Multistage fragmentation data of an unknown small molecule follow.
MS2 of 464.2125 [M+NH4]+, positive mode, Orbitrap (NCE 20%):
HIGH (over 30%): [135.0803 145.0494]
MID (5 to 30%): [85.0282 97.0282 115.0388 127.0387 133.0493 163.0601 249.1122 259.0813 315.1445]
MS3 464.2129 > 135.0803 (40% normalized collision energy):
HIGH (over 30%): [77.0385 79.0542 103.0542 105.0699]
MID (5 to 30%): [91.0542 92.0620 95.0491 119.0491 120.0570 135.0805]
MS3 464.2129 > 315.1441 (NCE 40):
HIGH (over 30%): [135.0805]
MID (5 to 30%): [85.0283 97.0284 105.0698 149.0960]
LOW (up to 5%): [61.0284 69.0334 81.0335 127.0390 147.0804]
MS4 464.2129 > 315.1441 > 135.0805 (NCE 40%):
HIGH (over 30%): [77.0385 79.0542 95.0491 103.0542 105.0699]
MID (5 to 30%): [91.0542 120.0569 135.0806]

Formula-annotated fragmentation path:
C20H34NO11+ -(C11H23NO10)-> C9H11O+
C20H34NO11+ -(C5H11NO4)-> C15H23O7+ -(C6H12O6)-> C9H11O+
Molecular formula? C20H30O11. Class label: Carbohydrates and carbohydrate conjugates. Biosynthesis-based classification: Shikimates and Phenylpropanoids > Phenylethanoids (C6-C2). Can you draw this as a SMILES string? COc1ccc(CCOC2OC(COC3OCC(O)C(O)C3O)C(O)C(O)C2O)cc1. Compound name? 2-(4-methoxyphenyl)ethyl 6-O-a-L-arabinopyranosyl-b-D-glucopyranoside. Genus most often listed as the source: Rhodiola.
